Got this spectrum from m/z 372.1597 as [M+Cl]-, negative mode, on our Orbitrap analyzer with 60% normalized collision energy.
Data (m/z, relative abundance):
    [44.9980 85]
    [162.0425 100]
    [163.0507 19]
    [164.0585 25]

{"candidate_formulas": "C19H23N5O (+0.1 ppm), C16H24FN5O2 (-3.3 ppm), C14H23F4N5 (+4.0 ppm), C16H29F2NO2S (+4.7 ppm); 12 CHNOPSFCl formulas within 5 ppm", "formula": "C19H23N5O", "smiles": "Cc1ccc(C2(CNc3nc4[nH]ncc4c(=O)[nH]3)CCCC2)c(C)c1"}
